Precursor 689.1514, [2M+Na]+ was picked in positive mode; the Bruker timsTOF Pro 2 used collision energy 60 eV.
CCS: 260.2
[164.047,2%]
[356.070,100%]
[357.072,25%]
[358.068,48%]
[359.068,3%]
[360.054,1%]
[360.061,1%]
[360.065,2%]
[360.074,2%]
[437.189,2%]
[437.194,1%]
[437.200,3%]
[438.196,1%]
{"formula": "C14H20ClNO4S", "precursor_ion": "C28H40Cl2N2NaO8S2+", "rdbe": "5", "smiles": "CCOc1cc(C)c(Cl)cc1S(=O)(=O)NCC1CCCO1"}
